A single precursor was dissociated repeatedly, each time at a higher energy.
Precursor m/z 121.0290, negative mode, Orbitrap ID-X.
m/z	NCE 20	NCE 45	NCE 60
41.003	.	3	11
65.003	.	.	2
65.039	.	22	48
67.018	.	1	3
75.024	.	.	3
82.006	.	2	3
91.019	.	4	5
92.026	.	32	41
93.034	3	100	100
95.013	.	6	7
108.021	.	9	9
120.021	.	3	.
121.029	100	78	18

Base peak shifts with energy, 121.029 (C7H5O2-) first, then 93.034 (C6H5O-) at the top of the ramp.
{"adduct": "[M-H]-", "fragments": "93.034 C6H5O-; 92.026 C6H4O-; 65.039 C5H5-", "formula": "C7H6O2", "class": "Carbonyl compounds", "smiles": "O=Cc1cccc(O)c1", "name": "3-hydroxybenzaldehyde"}
